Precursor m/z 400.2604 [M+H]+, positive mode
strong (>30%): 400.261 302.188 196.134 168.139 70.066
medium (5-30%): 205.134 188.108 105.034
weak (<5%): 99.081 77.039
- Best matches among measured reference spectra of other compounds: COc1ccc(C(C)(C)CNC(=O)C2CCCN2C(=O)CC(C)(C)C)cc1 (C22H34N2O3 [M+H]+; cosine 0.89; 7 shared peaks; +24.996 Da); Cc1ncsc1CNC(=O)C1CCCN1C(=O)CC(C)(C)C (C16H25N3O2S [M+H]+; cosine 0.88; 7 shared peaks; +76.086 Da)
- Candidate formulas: C20H40ClF2NS (-1.7 ppm), C22H38ClNO3 (-2.2 ppm), C23H33N3O3 (+2.3 ppm), C20H37N3O3S (-6.1 ppm), C13H37N9OS2 (-7.8 ppm); 45 CHNOPSFCl formulas within 10 ppm
- What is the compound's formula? C23H33N3O3
- Fragment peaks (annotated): 302.188 C17H24N3O2+; 205.134 C12H17N2O+; 196.134 C11H18NO2+; 188.108 C12H14NO+; 168.139 C10H18NO+; 105.034 C7H5O+; 99.081 C6H11O+; 70.066 C4H8N+
- Any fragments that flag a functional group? 105.034 = benzoyl, 77.039 = phenyl, 70.066 = pyrrolinium (proline/pyrrolidine immonium)
- SMILES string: C1CCC(C(=O)NC2CCN(C(=O)c3ccccc3)CC2)N1C(=O)CC(C)(C)C
- Which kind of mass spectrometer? Bruker timsTOF Pro 2
- CE: 20/40/60 eV combined
- Collision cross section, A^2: 197.6
